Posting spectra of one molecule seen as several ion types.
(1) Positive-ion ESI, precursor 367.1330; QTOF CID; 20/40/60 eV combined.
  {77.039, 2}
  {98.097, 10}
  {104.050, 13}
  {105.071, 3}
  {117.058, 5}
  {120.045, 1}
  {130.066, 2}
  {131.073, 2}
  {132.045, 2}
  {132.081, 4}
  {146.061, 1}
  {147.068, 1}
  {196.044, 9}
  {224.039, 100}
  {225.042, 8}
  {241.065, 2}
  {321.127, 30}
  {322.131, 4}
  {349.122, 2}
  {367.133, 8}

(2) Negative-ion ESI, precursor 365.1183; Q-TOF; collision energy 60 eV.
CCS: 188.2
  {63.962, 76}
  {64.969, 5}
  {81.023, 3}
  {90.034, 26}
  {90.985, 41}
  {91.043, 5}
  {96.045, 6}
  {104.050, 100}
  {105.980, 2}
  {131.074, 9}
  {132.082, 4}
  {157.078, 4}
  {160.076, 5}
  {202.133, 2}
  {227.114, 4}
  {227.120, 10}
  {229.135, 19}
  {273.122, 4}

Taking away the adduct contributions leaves 366.1257 from 367.1330 as [M+H]+; 366.1256 from 365.1183 as [M-H]-.
FORMULA: C17H22N2O5S
FRAGMENTS: from the [M+H]+ precursor, 321.127 C16H21N2O3S+; 224.039 C10H10NO3S+; 196.044 C9H10NO2S+; 104.050 C7H6N+; 98.097 C6H12N+
SMILES: O=C(NC1(C(=O)O)CCCCC1)c1cccc(N2CCCS2(=O)=O)c1
